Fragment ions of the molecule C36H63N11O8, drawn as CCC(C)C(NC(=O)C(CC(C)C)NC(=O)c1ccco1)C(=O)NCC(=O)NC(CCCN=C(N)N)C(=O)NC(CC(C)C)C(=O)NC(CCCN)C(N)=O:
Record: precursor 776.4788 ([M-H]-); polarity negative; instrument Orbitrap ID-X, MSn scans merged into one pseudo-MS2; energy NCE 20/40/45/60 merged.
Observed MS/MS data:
│ Peak m/z │ Intensity │ label │
│ 208.1452 │ 1000 │ C11H18N3O- │
│ 121.0408 │ 797 │ C6H5N2O- │
│ 243.1820 │ 458 │ C11H23N4O2- │
│ 165.0908 │ 354 │ C8H11N3O- │
│ 776.4772 │ 326 │ C36H62N11O8- │
│ 339.2503 │ 177 │  │
│ 130.0984 │ 141 │ C5H12N3O- │
│ 225.1711 │ 136 │ C11H21N4O- │
│ 155.0824 │ 92 │ C7H11N2O2- │
│ 187.1195 │ 79 │ C7H15N4O2- │
│ 357.2607 │ 72 │ C16H33N6O3- │
│ 318.1822 │ 67 │ C17H24N3O3- │
│ 414.2829 │ 63 │ C18H36N7O4- │
│ 129.1031 │ 57 │ C6H13N2O- │
│ 135.0564 │ 56 │ C7H7N2O- │
│ 41.9984 │ 53 │ CNO- │
│ 336.1924 │ 53 │ C17H26N3O4- │
│ 152.0826 │ 50 │ C7H10N3O- │
│ 282.1946 │ 46 │ C13H24N5O2- │
│ 223.1083 │ 44 │ C11H15N2O3- │
